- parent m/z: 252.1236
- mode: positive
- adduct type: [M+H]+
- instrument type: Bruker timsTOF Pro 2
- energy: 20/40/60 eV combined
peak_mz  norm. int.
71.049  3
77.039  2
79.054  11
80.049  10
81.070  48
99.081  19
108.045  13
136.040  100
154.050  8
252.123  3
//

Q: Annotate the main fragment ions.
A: 154.050 C7H8NO3+, 136.040 C7H6NO2+, 108.045 C6H6NO+, 99.081 C6H11O+, 81.070 C6H9+, 80.049 C5H6N+, 79.054 C6H7+, 71.049 C4H7O+
Q: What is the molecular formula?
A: C13H17NO4
Q: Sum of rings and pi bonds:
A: 6
Q: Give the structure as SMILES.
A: C(COC(=O)c1ccc(C)[nH]c1=O)C1CCCO1
